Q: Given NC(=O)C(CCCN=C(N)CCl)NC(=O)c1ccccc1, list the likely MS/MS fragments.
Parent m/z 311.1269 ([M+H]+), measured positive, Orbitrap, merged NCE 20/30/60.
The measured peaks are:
strong (>30%): 70.065 [C4H8N+] 105.033 [C7H5O+] 219.113 [C12H15N2O2+]
medium (5-30%): 95.049 98.060 [C5H8NO+] 145.053 [C6H10ClN2+] 147.068 [C6H12ClN2+] 311.127 [C14H20ClN4O2+]
